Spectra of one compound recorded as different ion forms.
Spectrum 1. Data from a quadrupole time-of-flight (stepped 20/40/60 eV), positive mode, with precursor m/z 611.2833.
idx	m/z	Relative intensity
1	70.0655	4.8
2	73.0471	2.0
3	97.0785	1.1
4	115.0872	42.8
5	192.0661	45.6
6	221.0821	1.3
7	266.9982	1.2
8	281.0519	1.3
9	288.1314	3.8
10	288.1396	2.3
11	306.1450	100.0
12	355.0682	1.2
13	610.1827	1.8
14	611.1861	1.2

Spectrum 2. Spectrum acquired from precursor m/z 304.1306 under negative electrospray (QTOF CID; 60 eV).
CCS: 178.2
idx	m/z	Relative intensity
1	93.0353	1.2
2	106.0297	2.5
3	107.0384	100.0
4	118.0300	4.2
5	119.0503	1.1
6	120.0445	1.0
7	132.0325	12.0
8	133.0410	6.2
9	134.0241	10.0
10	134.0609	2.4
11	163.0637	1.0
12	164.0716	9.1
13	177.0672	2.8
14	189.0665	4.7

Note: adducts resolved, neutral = 305.1380 from 611.2833 as [2M+H]+, 305.1379 from 304.1306 as [M-H]-.
Predicted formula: C15H19N3O4. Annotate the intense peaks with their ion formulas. from the [M-H]- precursor, 189.0665 C10H9N2O2-, 164.0716 C9H10NO2-, 134.0241 C7H4NO2-, 133.0410 C7H5N2O-, 107.0384 C6H5NO-. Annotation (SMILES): CCC(=O)Nc1ccc(O)c(C(=O)NC2CCCNC2=O)c1. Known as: 2-hydroxy-N-(2-oxopiperidin-3-yl)-5-propanamidobenzamide.
